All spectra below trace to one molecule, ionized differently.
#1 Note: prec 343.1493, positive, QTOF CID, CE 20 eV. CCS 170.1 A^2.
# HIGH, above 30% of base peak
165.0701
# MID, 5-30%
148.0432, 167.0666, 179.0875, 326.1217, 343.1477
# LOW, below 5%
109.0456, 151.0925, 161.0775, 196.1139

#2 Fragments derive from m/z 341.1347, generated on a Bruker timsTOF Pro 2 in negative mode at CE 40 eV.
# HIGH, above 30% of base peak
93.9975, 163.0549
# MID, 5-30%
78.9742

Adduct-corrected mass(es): 342.1420 from 343.1493 as [M+H]+; 342.1420 from 341.1347 as [M-H]-.
formula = C16H23FN2O3S
fragments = from the [M-H]- precursor, 163.0549 C5H11N2O2S-; 93.9975 CH4NO2S-; 78.9742 HNO2S-
smiles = C(C)(CC(=O)N1CCCC1CS(N)(=O)=O)Cc1cccc(F)c1
name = {1-[4-(3-fluorophenyl)-3-methylbutanoyl]pyrrolidin-2-yl}methanesulfonamide
